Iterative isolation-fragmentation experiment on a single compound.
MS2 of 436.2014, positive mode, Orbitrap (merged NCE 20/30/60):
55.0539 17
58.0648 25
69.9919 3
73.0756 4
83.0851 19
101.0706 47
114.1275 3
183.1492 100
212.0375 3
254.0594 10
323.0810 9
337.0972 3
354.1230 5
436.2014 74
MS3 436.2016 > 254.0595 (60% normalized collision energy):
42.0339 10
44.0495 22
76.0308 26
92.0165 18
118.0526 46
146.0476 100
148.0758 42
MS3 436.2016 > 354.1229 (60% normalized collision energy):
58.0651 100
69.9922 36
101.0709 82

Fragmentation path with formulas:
C20H30N5O4S+ -(C10H18N2O)-> C10H12N3O3S+
C20H30N5O4S+ -(C6H10)-> C14H20N5O4S+
Question: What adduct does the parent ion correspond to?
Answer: [M+H]+
Question: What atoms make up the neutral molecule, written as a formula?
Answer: C20H29N5O4S
Question: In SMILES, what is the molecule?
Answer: CN(CCNC(=O)c1nnc(-c2ccc(S(=O)(=O)N(C)C)cc2)o1)C1CCCCC1
Question: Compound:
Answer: N-{2-[CYCLOHEXYL(METHYL)AMINO]ETHYL}-5-[4-(DIMETHYLSULFAMOYL)PHENYL]-1,3,4-OXADIAZOLE-2-CARBOXAMIDE
